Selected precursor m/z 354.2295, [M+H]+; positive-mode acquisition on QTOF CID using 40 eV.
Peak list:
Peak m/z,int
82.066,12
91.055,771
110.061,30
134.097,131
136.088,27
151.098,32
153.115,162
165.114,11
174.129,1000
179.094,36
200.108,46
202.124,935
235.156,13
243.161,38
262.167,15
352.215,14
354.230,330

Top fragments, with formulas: 202.124 C13H16NO+, 200.108 C13H14NO+, 179.094 C8H11N4O+, 174.129 C12H16N+, 153.115 C7H13N4+, 151.098 C7H11N4+, 134.097 C9H12N+, 91.055 C7H7+. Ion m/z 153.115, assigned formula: C7H13N4+. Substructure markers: 91.055 = benzyl/tropylium. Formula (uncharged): C20H27N5O. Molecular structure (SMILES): O=C(C1CCCN(Cc2ccccc2)C1)N1CCC(c2nnc[nH]2)CC1. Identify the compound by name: 1-(1-benzylpiperidine-3-carbonyl)-4-(4H-1,2,4-triazol-3-yl)piperidine.
